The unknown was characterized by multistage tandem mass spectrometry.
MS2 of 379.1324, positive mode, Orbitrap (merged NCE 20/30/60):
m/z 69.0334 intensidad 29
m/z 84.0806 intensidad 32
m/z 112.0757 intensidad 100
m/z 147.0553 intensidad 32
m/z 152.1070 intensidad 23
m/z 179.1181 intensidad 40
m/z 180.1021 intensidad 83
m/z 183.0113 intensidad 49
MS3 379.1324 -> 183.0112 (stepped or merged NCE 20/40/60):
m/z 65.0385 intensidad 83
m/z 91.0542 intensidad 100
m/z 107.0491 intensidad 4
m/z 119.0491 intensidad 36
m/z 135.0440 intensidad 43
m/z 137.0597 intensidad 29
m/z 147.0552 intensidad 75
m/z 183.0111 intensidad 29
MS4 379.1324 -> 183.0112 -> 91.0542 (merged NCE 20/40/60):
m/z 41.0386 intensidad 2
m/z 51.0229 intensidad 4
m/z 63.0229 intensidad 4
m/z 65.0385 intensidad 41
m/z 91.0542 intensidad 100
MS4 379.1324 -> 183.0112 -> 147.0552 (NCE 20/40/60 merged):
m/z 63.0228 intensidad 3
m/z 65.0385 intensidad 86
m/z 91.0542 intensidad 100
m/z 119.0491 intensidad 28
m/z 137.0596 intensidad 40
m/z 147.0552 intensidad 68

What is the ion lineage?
C18H23N2O5S+ -(C10H16N2O2)-> C8H7O3S+ -(CO3S)-> C7H7+
1. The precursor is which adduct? [M+H]+
2. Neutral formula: C18H22N2O5S
3. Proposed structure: O=C(NS(=O)(=O)c1ccc2c(c1)CCO2)C1CCN(C(=O)C2CC2)CC1
